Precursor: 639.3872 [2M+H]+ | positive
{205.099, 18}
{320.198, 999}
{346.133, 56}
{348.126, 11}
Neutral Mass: 319.1896
Formula: C17H25N3O3
Fragments: 320.198 C17H26N3O3+
Rdbe: 7
Name: 1-[4-(3,3-dimethylmorpholine-4-carbonyl)phenyl]-3-(propan-2-yl)urea
Smiles: CC(C)NC(=O)Nc1ccc(C(=O)N2CCOCC2(C)C)cc1
Instrument: Bruker timsTOF Pro 2
Collision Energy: 20 eV
Ccs: 261.8
